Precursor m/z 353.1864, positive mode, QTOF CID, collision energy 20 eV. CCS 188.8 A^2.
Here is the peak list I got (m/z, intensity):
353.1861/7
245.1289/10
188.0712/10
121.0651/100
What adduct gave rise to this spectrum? [M+H]+. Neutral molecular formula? C21H24N2O3. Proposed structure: CCN(Cc1ccc(OC)cc1)C(=O)c1cccc(N2CCCC2=O)c1.
